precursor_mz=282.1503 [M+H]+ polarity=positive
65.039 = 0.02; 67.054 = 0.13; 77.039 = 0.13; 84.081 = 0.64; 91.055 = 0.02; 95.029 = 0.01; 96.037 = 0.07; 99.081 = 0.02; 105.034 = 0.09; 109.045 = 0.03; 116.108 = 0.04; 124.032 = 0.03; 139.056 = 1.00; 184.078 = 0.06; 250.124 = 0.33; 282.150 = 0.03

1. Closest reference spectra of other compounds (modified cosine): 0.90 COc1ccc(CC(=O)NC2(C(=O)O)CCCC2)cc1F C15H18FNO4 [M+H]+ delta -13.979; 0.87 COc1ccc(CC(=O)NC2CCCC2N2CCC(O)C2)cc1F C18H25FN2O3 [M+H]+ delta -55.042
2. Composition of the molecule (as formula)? C15H20FNO3
3. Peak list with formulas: 250.124 C14H17FNO2+; 139.056 C8H8FO+; 84.081 C5H10N+
4. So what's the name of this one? 2-(3-fluoro-4-methoxyphenyl)-N-[(1R,2S)-2-(methoxymethyl)cyclobutyl]acetamide
5. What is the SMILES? COCC1CCC1NC(=O)Cc1ccc(OC)c(F)c1
6. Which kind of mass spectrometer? Bruker timsTOF Pro 2
7. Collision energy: 20/40/60 eV combined
8. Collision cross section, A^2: 164.6
